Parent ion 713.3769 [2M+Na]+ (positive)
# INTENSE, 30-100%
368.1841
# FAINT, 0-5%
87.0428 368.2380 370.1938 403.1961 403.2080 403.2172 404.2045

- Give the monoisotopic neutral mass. 345.1940
- What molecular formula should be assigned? C20H27NO4
- Can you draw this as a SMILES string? C(c1ccccc1C(=O)O)C1CCN(C(=O)CCC2CCOC2)CC1
- Which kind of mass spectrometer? Bruker timsTOF Pro 2
- CE: 40 eV
- CCS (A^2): 264.7
